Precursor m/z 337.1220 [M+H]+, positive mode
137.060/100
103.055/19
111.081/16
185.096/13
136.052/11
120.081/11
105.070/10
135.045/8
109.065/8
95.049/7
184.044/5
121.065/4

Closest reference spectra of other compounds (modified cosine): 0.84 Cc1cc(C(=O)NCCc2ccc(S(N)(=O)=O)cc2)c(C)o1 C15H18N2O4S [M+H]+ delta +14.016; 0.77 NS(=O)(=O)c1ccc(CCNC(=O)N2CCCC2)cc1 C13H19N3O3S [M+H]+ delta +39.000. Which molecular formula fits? C16H20N2O4S. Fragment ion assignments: 137.060 C8H9O2+; 136.052 C8H8O2+; 120.081 C8H10N+; 111.081 C7H11O+; 103.055 C8H7+. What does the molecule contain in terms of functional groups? amide; sulfonamide; benzene ring; furan. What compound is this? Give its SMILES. Cc1oc(C)c(C(=O)NCCc2ccc(S(N)(=O)=O)cc2)c1C. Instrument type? Bruker timsTOF Pro 2. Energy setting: 40 eV. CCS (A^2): 175.5.
